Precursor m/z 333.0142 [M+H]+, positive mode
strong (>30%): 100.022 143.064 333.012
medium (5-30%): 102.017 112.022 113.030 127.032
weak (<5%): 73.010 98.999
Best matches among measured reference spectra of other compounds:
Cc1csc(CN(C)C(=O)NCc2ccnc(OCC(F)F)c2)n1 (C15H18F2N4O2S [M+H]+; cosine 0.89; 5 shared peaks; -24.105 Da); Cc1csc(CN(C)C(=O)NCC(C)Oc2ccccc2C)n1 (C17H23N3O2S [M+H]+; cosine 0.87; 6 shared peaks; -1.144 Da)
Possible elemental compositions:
C12H13ClN2O3S2 (+4.0 ppm), C14H11ClF2O3S (-4.9 ppm), C9H6ClF5N4O2 (-9.1 ppm); 122 CHNOPSFCl formulas within 10 ppm
Which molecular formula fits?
C12H13ClN2O3S2
Tentative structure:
Cc1ncsc1CN(C)S(=O)(=O)c1cccc(Cl)c1O
MS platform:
Bruker timsTOF Pro 2
Collision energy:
20/40/60 eV combined
Collision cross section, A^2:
169.4
